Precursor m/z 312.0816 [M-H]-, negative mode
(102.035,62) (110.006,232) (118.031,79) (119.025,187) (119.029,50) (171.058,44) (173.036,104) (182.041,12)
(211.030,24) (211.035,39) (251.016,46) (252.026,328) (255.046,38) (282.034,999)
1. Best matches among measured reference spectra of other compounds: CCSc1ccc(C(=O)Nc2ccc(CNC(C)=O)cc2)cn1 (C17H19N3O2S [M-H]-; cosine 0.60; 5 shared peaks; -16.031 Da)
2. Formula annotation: C16H15N3O2S
3. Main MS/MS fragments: 282.034 C14H8N3O2S-, 173.036 C9H5N2O2-, 119.025 C6H3N2O-, 118.031 C7H4NO-, 110.006 C5H4NS-
4. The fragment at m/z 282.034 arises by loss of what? C2H6
5. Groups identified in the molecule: amide, lactam, thioether, benzene ring, pyridine
6. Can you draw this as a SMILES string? C1NC(=O)c2cc(NC(=O)c3ccc(SCC)nc3)ccc21
7. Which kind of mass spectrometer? Bruker timsTOF Pro 2
8. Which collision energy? 60 eV
9. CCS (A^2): 204.7
